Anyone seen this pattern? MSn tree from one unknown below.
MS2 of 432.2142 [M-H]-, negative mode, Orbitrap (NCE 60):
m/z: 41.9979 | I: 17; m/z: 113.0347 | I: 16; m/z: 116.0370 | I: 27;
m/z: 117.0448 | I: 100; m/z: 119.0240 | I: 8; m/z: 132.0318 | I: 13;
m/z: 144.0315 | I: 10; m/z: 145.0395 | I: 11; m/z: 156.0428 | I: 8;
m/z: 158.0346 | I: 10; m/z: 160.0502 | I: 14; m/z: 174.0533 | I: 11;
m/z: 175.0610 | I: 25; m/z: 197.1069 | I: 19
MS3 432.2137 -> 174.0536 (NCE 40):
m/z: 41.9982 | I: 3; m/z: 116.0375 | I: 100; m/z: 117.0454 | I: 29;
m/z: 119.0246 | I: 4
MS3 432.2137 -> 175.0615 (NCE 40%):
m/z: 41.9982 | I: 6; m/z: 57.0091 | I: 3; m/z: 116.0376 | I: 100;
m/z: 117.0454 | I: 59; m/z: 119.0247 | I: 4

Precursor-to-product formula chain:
C23H26N7O2- -(C15H19N3O)-> C8H7N4O-
Q: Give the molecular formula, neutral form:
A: C23H27N7O2
Q: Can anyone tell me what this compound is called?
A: 4-[5-(1-anilinocyclohexyl)tetrazol-1-yl]-N'-propanoylbenzohydrazide
Q: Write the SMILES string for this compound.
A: c1cc(C(=O)NNC(=O)CC)ccc1-n1nnnc1C1(Nc2ccccc2)CCCCC1
